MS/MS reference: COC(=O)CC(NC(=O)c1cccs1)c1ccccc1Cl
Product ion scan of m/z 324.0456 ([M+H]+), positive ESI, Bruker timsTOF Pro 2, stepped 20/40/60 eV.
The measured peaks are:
major, above 30% of base peak: 110.9904 [C5H3OS+], 128.0171 [C5H6NOS+], 155.0264 [C8H8ClO+] | moderate, 5-30%: 77.0389 [C6H5+], 91.0546 [C7H7+], 105.0339, 137.0158 [C8H6Cl+], 165.0109 [C9H6ClO+], 250.0095 [C12H9ClNOS+] | minor, below 5%: 82.9953 [C4H3S+], 85.0110 [C4H5S+], 125.0157 [C7H6Cl+], 292.0198 [C14H11ClNO2S+]
Ion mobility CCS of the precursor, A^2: 168.3
